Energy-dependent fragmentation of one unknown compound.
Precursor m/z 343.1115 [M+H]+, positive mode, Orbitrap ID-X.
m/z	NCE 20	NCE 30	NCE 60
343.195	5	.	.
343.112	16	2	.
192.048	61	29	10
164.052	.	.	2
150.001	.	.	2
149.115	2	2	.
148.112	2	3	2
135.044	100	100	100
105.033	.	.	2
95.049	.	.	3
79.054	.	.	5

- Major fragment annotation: 192.048 C10H10NOS+; 135.044 C8H7O2+
- what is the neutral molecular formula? C18H18N2O3S
- Connectivity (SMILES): CC(C)n1cc2cc(C(=O)NCc3ccc4c(c3)OCO4)sc2c1
- Library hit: N-[(2H-1,3-BENZODIOXOL-5-YL)METHYL]-5-(PROPAN-2-YL)-5H-THIENO[2,3-C]PYRROLE-2-CARBOXAMIDE
